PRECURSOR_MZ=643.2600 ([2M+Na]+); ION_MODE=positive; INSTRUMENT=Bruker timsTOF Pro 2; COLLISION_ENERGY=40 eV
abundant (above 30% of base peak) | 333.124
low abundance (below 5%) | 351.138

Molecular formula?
C15H22N2O3S
